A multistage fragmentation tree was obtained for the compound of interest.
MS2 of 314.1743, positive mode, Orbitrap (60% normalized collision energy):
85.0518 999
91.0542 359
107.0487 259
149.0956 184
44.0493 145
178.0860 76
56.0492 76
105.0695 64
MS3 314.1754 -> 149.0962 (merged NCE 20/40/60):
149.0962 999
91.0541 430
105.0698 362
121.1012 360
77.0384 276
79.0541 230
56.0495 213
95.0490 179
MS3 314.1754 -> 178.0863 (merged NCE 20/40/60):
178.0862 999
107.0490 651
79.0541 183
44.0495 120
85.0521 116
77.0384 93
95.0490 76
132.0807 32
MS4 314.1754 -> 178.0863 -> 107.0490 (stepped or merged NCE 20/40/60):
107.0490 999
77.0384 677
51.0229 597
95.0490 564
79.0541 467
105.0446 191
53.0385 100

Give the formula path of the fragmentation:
C19H24NO3+ -(C9H11NO2)-> C10H13O+
C19H24NO3+ -(C9H12O)-> C10H12NO2+ -(C3H5NO)-> C7H7O+
Which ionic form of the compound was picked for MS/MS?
[M+H]+
Q: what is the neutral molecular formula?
C19H23NO3
SMILES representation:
CC(C)c1ccc(OCC(=O)NCCOc2ccccc2)cc1
